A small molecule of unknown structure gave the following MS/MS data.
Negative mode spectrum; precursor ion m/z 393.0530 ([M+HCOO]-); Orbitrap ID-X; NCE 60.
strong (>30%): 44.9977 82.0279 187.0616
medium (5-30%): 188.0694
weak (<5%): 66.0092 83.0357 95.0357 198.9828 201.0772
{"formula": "C16H14Cl2N4O", "smiles": "Clc1cccc(Cl)c1COc1cccc(CNc2ncn[nH]2)c1", "name": "N-{3-[(2,6-dichlorobenzyl)oxy]benzyl}-4H-1,2,4-triazol-3-amine"}
